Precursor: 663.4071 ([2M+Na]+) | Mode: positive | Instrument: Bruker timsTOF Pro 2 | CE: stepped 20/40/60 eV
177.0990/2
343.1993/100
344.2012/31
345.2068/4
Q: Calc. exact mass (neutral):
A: 320.2100
Q: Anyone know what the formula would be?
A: C18H28N2O3
